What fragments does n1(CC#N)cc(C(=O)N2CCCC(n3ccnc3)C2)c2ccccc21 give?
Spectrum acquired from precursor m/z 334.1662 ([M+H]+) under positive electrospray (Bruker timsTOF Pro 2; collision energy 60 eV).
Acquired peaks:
101.0390 5 = C8H5+
114.0345 2 = C8H4N+
115.0421 22 = C8H5N+
128.0501 42 = C9H6N+
143.0373 100
155.0612 14 = C10H7N2+
156.0451 21 = C10H6NO+
183.0562 98 = C11H7N2O+
CCS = 178.7
